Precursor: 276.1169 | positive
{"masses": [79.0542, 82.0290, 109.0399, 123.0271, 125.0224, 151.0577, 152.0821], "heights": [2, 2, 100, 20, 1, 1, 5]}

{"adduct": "[M+H]+", "neutral_mass": "275.1092", "formula": "C14H17N3OS", "precursor_ion": "C14H18N3OS+", "smiles": "C(CSc1ccc(C)cc1)NC(=O)c1cnn(C)c1", "instrument": "Bruker timsTOF Pro 2", "collision_energy": "40 eV", "ccs": "165.3"}
